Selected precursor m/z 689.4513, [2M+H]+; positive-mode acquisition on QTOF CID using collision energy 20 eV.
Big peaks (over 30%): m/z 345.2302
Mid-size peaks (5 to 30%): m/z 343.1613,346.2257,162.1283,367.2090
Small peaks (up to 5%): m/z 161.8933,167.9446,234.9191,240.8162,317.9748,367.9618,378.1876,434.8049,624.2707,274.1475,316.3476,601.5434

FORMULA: C19H28N4O2
SMILES: N1(C(=O)NC2CCN(C(=O)NCC)C2)Cc2ccccc2C(C)(C)C1
